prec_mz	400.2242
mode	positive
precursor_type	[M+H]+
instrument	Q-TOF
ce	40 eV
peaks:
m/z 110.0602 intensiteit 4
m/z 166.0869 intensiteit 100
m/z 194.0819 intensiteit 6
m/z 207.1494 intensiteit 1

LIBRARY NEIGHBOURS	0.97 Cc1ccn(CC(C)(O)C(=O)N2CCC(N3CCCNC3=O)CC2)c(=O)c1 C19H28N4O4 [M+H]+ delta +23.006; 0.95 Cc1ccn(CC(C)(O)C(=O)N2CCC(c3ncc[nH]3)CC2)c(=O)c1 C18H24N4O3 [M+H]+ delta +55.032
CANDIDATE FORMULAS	C22H29N3O4 (+2.8 ppm), C19H33N3O4S (-5.6 ppm), C17H27F2N7O2 (-6.3 ppm), C15H34N3O7P (+8.7 ppm), C14H28F3N7O3 (-9.1 ppm); 64 CHNOPSFCl formulas within 10 ppm
FORMULA	C22H29N3O4
FRAGMENTS	194.0819 C10H12NO3+; 166.0869 C9H12NO2+; 110.0602 C6H8NO+
RDBE	10
SMILES	CCOc1ccccc1N1CCN(C(=O)C(C)(O)Cn2ccc(C)cc2=O)CC1
NAME	1-{3-[4-(2-ethoxyphenyl)piperazin-1-yl]-2-hydroxy-2-methyl-3-oxopropyl}-4-methyl-1,2-dihydropyridin-2-one
